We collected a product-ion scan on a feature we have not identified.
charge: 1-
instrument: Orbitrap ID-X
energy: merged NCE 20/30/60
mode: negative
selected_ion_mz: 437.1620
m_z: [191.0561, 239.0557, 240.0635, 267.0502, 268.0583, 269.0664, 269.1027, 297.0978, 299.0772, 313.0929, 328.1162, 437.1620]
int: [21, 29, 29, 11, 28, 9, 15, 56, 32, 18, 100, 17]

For [M-H]- the neutral molecule weighs 437.1620 + 1.0073 = 438.1693.
The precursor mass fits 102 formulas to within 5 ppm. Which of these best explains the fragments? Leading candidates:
C23H31FO3S2 -1.3 ppm, 100%
C19H22N10OS -1.4 ppm, 97%
C14H22F4N10S +1.6 ppm, 100%
C18H26N6O5S +1.7 ppm, 100%
C23H23FN4O4 -2.4 ppm, 100%
No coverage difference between C23H23FN4O4 and C23H31FO3S2 was observed; formula = C23H23FN4O4 (-2.4 ppm, RDBE 14).
The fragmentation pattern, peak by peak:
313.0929 C15H13N4O4-, loss of C8H9F
299.0772 C14H11N4O4-, loss of C9H11F
297.0978 C15H13N4O3-, loss of C8H9FO
269.1027 C14H13N4O2-, loss of C9H9FO2
191.0561 C8H7N4O2-, loss of C15H15FO2
Matched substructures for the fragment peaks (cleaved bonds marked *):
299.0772 *Oc1ccc(C2C(C(=O)OC)=C(C)Nc3ncnn32)cc1O*
191.0561 *C1C(C(=O)OC)=C(C)Nc2ncnn21
What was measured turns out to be CCOc1cc(C2C(C(=O)OC)=C(C)Nc3ncnn32)ccc1OCc1ccccc1F, i.e. C23H23FN4O4.
Stereochemistry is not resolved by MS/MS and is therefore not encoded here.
